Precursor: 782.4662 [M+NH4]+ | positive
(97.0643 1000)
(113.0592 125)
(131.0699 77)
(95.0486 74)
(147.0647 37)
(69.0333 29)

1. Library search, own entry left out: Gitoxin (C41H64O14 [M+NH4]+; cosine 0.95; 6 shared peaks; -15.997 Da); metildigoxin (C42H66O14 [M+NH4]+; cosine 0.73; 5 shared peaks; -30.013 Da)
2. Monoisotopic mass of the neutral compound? 764.4347
3. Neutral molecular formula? C41H64O13
4. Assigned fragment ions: 147.0647 C6H11O4+; 131.0699 C6H11O3+; 113.0592 C6H9O2+; 97.0643 C6H9O+; 95.0486 C6H7O+
5. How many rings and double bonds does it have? 10
6. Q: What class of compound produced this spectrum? Lipids and lipid-like molecules > Steroids and steroid derivatives > Steroid lactones
7. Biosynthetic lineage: Terpenoids; Steroids; Cardenolides
8. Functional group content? lactone, alcohol, glycoside, steroid-type tetracycle
9. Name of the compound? digitoxin
10. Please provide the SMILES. CC1OC(OC2C(O)CC(OC3C(O)CC(OC4CCC5(C)C(CCC6C5CCC5(C)C(C7=CC(=O)OC7)CCC65O)C4)OC3C)OC2C)CC(O)C1O
11. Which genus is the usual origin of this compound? Digitalis
12. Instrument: Orbitrap ID-X
13. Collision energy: NCE 20
